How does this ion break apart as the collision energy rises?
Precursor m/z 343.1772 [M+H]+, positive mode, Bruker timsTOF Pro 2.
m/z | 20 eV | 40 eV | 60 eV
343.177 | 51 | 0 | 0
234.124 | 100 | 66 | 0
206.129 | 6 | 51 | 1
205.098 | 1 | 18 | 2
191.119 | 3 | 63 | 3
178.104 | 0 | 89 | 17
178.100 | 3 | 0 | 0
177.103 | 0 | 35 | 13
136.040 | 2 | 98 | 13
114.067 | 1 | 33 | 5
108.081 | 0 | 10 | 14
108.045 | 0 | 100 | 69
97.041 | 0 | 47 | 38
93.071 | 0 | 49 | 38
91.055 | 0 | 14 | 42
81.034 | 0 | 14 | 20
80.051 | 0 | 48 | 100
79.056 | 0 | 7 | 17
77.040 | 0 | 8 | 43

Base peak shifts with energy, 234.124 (C12H16N3O2+) first, then 80.051 (C5H6N+) at the top of the ramp.
Fragments	234.124 C12H16N3O2+; 206.129 C11H16N3O+; 205.098 C11H13N2O2+; 191.119 C11H15N2O+; 177.103 C10H13N2O+; 136.040 C7H6NO2+; 108.081 C7H10N+; 108.045 C6H6NO+
Formula	C18H22N4O3
Smiles	C1C2CCCC2(c2nnc(CC)o2)CN1C(=O)c1ocnc1C1CC1
